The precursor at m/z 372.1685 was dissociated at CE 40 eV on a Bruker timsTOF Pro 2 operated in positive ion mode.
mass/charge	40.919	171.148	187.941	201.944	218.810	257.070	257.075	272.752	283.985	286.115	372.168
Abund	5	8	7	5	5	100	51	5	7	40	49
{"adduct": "[M+Na]+", "neutral_mass": "349.1790", "formula": "C21H23N3O2", "fragments": "257.070 C15H10N2NaO+", "smiles": "N#Cc1ccccc1-c1ccc(CNC(=O)N2CCC(CO)CC2)cc1"}
